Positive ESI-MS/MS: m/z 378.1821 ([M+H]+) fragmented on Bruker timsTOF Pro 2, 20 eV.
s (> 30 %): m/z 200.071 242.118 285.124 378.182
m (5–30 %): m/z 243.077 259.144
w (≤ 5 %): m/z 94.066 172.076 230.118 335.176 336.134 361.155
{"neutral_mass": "377.1739", "candidate_formulas": "C11H28FN5O6S (+1.0 ppm), C22H23N3O3 (+2.3 ppm), C20H20FN7 (-4.2 ppm), C17H32ClN3S2 (+5.8 ppm), C11H23N9O6 (-6.1 ppm); 73 CHNOPSFCl formulas within 10 ppm", "formula": "C22H23N3O3", "groups": "urea, benzene ring, pyridine", "smiles": "CCCOc1ccccc1Oc1ncccc1CNC(=O)Nc1ccccc1", "name": "1-phenyl-3-{[2-(2-propoxyphenoxy)pyridin-3-yl]methyl}urea"}
